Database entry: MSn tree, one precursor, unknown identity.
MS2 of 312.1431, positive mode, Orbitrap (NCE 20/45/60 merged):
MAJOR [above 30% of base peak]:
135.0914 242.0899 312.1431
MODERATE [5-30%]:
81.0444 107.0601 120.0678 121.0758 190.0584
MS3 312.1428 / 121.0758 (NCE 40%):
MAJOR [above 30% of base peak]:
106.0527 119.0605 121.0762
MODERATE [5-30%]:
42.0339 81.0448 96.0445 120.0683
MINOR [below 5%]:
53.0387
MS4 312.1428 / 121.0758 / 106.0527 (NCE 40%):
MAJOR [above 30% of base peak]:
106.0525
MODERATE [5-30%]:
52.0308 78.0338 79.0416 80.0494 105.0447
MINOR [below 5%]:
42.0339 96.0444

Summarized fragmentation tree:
C14H17F3N5+, minus C7H8F3N3 gives C7H9N2+, minus CH3 gives C6H6N2+
1. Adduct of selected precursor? [M+H]+
2. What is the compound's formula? C14H16F3N5
3. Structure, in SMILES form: C1CN(c2nc(C)cc(C(F)(F)F)n2)CCC1c1ncc[nH]1
